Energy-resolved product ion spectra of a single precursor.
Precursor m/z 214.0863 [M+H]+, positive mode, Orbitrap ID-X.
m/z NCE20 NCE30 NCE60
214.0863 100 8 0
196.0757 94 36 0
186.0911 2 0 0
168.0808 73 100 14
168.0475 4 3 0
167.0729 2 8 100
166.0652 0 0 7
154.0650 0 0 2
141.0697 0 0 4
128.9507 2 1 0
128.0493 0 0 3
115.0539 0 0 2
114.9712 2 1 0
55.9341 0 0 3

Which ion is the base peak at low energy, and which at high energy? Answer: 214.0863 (C13H12NO2+) and 167.0729 (C12H9N+), respectively.
FORMULA: C13H11NO2
SMILES: O=C(O)C1(c2nccc3ccccc23)CC1
NAME: 1-(isoquinolin-1-yl)cyclopropane-1-carboxylic acid
